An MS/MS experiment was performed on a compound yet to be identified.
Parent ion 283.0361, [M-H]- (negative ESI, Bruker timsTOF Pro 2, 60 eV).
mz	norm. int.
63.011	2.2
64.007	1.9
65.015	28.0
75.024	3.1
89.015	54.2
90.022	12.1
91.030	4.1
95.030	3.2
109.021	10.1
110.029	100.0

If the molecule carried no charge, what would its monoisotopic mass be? 284.0431
Major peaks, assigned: 109.021 C5H2FN2-, 90.022 C5H2N2-, 89.015 C5HN2-
Can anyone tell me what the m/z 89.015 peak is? C5HN2-
Best-fit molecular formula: C12H10F2N2O2S
List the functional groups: aniline nitrogen; sulfonamide; benzene ring; pyridine; aryl fluoride
Identify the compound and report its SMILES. O=S(=O)(Cc1cccc(F)c1)Nc1ccncc1F
Chemical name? 1-(3-fluorophenyl)-N-(3-fluoropyridin-4-yl)methanesulfonamide
